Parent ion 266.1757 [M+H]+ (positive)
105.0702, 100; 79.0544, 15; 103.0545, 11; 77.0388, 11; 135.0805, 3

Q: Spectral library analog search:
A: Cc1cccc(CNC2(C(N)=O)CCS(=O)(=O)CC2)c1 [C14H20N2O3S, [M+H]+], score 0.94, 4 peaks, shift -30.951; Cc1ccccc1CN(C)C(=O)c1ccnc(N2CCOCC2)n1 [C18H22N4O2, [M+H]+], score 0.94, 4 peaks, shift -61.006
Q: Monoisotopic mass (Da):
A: 265.1678
Q: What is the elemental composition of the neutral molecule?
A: C15H23NO3
Q: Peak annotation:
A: 105.0702 C8H9+, 103.0545 C8H7+, 79.0544 C6H7+
Q: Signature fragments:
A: 77.0388 = phenyl
Q: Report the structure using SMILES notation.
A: COCc1cccc(CN2CC(OC)CC2CO)c1
Q: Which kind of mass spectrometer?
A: Bruker timsTOF Pro 2
Q: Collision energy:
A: 40 eV
Q: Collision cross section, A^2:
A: 161.7
